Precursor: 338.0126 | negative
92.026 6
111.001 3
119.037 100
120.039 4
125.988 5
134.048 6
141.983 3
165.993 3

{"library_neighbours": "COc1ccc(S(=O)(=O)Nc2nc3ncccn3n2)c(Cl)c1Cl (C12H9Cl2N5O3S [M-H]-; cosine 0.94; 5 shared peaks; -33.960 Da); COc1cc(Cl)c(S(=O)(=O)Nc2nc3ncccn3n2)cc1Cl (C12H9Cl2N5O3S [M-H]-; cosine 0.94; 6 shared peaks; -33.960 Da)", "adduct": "[M-H]-", "formula": "C12H10ClN5O3S", "fragments": "134.048 C5H4N5-; 119.037 C5H3N4-; 111.001 C6H4Cl-", "smiles": "COc1ccc(S(=O)(=O)Nc2nc3ncccn3n2)cc1Cl", "name": "3-chloro-4-methoxy-N-{[1,2,4]triazolo[1,5-a]pyrimidin-2-yl}benzene-1-sulfonamide", "instrument": "Bruker timsTOF Pro 2", "collision_energy": "60 eV", "ccs": "175.4"}
